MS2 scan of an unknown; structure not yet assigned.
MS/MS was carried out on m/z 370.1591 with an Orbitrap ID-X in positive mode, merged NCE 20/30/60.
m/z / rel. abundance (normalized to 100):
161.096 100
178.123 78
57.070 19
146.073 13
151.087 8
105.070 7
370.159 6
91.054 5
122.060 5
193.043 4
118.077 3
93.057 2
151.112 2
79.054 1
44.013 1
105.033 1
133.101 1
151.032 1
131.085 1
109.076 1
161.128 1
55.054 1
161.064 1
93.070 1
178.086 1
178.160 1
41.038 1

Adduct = [M+H]+
Formula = C20H23N3O2S
Class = Benzenoids > Benzene and substituted derivatives > N-phenylthioureas
Smiles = CC(=O)Nc1ccc(NC(=S)NC(=O)c2ccc(C(C)(C)C)cc2)cc1
Name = Tenovin-1
